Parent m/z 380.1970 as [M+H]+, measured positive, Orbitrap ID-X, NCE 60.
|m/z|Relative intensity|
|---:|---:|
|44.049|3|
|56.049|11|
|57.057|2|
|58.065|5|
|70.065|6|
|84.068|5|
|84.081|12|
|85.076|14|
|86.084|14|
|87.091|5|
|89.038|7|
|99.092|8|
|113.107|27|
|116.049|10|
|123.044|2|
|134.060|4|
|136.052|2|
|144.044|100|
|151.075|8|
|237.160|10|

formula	C22H25N3O3
fragments	144.044 C9H6NO+, 113.107 C6H13N2+, 86.084 C4H10N2+
smiles	COc1ccc(OCCN2CCN(C(=O)c3cc4ccccc4[nH]3)CC2)cc1
